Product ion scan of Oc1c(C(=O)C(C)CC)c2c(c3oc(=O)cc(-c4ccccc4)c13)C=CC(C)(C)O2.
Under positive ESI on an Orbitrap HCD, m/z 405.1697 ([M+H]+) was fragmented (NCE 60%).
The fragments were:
m/z = 343.0963; rel = 1000; id = C22H15O4+ | m/z = 105.0331; rel = 879; id = C7H5O+ |
m/z = 261.0909; rel = 632; id = C18H13O2+ | m/z = 317.1171; rel = 490; id = C21H17O3+ |
m/z = 289.1232; rel = 482; id = C20H17O2+ | m/z = 289.0862; rel = 446; id = C19H13O3+ |
m/z = 115.0540; rel = 424 | m/z = 315.1017; rel = 406; id = C21H15O3+
